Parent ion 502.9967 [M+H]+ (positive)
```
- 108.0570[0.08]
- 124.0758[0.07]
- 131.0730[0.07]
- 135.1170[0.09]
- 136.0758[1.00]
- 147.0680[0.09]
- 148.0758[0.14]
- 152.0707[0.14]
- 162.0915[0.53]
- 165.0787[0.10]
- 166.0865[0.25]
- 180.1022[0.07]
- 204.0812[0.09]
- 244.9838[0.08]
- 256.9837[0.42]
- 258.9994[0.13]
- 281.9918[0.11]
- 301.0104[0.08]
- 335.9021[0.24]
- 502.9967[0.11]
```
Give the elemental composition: C22H20Br2N2O2
Fragment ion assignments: 335.9021 C13H8Br2N+, 256.9837 C13H8BrN+, 166.0865 C9H12NO2+, 162.0915 C10H12NO+, 136.0758 C8H10NO+
Inferred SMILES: C(Nc1cccc(OC)c1)C(O)Cn1c2ccc(Br)cc2c2cc(Br)ccc21
Assigned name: P7C3-OMe
MS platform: Orbitrap ID-X
Which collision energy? merged NCE 20/30/60
